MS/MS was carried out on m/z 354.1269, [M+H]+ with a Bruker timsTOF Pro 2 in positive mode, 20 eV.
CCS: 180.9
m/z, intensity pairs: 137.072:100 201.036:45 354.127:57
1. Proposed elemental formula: C16H17F2N3O4
2. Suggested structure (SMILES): c1(OC(F)F)cc(OC)ccc1C(=O)NCc1cc2n(n1)CCCO2
